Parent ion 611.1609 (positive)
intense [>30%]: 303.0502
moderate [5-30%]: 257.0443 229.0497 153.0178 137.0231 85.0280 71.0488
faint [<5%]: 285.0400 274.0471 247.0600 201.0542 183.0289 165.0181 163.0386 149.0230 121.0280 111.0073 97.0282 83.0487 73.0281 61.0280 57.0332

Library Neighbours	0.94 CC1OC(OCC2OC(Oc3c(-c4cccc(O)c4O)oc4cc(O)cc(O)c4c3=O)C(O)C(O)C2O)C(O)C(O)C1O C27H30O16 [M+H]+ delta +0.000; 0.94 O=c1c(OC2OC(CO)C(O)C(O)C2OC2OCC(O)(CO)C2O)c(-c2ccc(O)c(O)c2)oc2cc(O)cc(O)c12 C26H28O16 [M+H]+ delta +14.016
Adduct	[M+H]+
Formula	C27H30O16
Fragments	303.0502 C15H11O7+; 257.0443 C14H9O5+; 165.0181 C8H5O4+; 153.0178 C7H5O4+; 137.0231 C7H5O3+; 85.0280 C4H5O2+; 71.0488 C4H7O+; 57.0332 C3H5O+
Class	Flavonoids / Flavonoid glycosides
Smiles	CC1OC(OCC2OC(Oc3c(-c4ccc(O)c(O)c4)oc4cc(O)cc(O)c4c3=O)C(O)C(O)C2O)C(O)C(O)C1O
Instrument	Orbitrap ID-X
Collision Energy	60% (normalized)
